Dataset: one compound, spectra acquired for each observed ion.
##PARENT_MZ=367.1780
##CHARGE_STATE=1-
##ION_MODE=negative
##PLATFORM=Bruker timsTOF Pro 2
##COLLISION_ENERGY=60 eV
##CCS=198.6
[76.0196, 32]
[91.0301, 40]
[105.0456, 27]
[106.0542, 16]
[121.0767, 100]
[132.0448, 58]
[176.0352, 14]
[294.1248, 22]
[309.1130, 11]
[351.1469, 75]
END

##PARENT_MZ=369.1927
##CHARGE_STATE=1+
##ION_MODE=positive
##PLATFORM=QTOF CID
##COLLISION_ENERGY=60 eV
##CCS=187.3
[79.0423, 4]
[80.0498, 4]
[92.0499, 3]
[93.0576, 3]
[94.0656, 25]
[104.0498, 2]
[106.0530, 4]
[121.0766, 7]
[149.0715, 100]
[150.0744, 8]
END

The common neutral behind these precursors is 368.1853 from 367.1780 as [M-H]-; 368.1854 from 369.1927 as [M+H]+.
1. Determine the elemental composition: C20H24N4O3
2. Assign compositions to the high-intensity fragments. from the [M-H]- precursor, 351.1469 C19H19N4O3-; 132.0448 C8H6NO-; 121.0767 C7H9N2-; 91.0301 C5H3N2-; 76.0196 C5H2N-
3. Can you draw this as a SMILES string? Cc1ccc(NC(=O)c2ccc(N(C)C)nc2)cc1C(=O)N1CCOCC1
